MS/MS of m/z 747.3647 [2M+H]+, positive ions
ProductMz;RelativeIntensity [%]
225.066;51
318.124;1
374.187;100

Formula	C23H23N3O2
Fragments	374.187 C23H24N3O2+, 225.066 C13H9N2O2+
Smiles	CCCCN(C(=O)c1cccc(NC(=O)c2ccncc2)c1)c1ccccc1
Instrument	Bruker timsTOF Pro 2
Collision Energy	stepped 20/40/60 eV
Ccs	279.0
